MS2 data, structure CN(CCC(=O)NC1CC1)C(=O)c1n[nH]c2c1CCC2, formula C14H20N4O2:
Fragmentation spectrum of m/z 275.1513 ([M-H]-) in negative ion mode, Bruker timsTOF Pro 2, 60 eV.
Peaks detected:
dominant (above 30% of base peak): 105.045 [C6H5N2-],107.060 [C6H7N2-]
intermediate (5-30%): 164.081 [C8H10N3O-]
CCS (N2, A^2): 180.5
